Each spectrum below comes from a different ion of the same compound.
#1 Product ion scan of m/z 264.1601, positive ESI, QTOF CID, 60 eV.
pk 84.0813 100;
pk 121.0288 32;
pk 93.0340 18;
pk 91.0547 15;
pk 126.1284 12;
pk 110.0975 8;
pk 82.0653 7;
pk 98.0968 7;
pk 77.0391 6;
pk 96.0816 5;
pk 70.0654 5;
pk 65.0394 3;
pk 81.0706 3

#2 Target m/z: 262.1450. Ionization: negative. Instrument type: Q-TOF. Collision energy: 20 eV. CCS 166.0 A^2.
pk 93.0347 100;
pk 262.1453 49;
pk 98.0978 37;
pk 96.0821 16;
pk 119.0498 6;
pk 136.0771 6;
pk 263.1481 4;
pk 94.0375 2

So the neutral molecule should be 263.1528 from 264.1601 as [M+H]+, 263.1523 from 262.1450 as [M-H]-.
1. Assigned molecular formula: C15H21NO3
2. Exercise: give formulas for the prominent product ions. from the [M+H]+ precursor, 126.1284 C8H16N+, 121.0288 C7H5O2+, 93.0340 C6H5O+, 91.0547 C7H7+, 84.0813 C5H10N+
3. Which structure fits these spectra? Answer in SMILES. CC1CCCCN1CCOc1ccccc1C(=O)O
